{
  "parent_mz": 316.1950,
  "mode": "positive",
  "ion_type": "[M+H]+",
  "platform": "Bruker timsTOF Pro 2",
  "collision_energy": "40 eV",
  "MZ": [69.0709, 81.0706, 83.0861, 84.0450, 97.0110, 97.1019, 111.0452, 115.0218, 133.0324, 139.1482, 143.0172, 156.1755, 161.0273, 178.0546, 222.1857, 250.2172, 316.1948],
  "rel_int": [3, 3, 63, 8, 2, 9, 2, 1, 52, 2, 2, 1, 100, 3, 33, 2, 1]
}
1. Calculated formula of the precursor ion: C16H30NO3S+
2. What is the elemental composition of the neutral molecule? C16H29NO3S
3. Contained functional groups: amide
4. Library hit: 2-(1,1-dioxo-1lambda6-thiolan-3-yl)-N-(3,3,5,5-tetramethylcyclohexyl)acetamide
5. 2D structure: CC1(C)CC(NC(=O)CC2CCS(=O)(=O)C2)CC(C)(C)C1
